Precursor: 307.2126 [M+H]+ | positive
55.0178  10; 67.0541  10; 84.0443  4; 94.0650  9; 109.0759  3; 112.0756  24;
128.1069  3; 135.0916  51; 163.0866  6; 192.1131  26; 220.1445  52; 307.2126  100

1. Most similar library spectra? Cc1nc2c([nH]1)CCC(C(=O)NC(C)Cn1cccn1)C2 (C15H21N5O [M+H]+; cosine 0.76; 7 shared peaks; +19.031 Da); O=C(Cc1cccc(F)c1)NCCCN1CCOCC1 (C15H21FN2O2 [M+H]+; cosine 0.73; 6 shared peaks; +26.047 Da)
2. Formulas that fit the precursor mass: C16H34OS2 (+0.7 ppm), C16H26N4O2 (-0.8 ppm), C11H27ClN8 (+2.0 ppm), C9H26N10S (-3.1 ppm), C15H30O6 (+3.5 ppm); 7 CHNOPSFCl formulas within 5 ppm
3. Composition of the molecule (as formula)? C16H26N4O2
4. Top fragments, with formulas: 220.1445 C12H18N3O+; 192.1131 C10H14N3O+; 163.0866 C9H11N2O+; 135.0916 C8H11N2+; 112.0756 C6H10NO+; 94.0650 C6H8N+; 67.0541 C5H7+; 55.0178 C3H3O+
5. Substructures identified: amide, tertiary amine, morpholine, imidazole
6. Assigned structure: Cc1nc2c([nH]1)CC(C(=O)NCCCN1CCOCC1)CC2
7. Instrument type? Orbitrap ID-X, MSn scans merged into one pseudo-MS2
8. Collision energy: merged NCE 20/40/45/60
